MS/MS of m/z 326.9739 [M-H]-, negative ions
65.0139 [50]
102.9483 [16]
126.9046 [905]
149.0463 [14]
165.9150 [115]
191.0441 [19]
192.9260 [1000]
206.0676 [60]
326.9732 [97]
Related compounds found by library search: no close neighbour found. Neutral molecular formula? C10H9IN4O. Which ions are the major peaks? 192.9260 C3H2IN2-; 126.9046 I-; 65.0139 C3HN2-. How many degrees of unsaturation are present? 8. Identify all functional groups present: amide, pyridine, pyrazole. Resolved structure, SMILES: O=C(NCc1ccccn1)c1[nH]ncc1I. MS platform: Orbitrap ID-X, MSn scans merged into one pseudo-MS2. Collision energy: merged NCE 20/30/40/60.
